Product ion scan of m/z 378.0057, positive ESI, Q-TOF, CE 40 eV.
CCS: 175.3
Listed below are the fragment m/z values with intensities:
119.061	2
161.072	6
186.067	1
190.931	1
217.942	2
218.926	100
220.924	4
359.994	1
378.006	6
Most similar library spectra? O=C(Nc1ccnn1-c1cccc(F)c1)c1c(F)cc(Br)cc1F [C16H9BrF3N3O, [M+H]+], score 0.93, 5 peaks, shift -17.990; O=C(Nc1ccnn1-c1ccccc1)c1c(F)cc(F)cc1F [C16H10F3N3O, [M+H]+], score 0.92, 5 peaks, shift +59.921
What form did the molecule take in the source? [M+H]+
Determine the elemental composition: C16H10BrF2N3O
State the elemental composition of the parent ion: C16H11BrF2N3O+
Notes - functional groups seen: amide, benzene ring, pyrazole, aryl fluoride, aryl bromide
Write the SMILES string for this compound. O=C(Nc1ccnn1-c1ccccc1)c1c(F)cc(Br)cc1F
